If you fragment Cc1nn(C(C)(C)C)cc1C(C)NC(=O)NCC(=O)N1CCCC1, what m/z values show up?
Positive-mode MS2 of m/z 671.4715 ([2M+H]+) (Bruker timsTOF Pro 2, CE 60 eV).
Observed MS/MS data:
+++ (30-100%): 109.077 [C6H9N2+], 165.140 [C10H17N2+]
++ (5-30%): 129.103 [C6H13N2O+], 155.082
+ (0-5%): 83.063 [C4H7N2+], 110.075, 139.125 [C8H15N2+], 152.084 [C7H10N3O+]
